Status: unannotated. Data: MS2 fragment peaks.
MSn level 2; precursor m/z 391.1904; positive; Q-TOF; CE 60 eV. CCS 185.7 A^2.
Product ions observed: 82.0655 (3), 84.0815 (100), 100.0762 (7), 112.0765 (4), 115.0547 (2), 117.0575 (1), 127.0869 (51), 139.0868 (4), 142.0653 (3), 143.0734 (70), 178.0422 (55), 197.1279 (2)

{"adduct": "[M+H]+", "formula": "C20H27ClN4O2", "smiles": "C1COCCN1CC1CCCN1C(=O)NCCc1c[nH]c2cc(Cl)ccc12"}
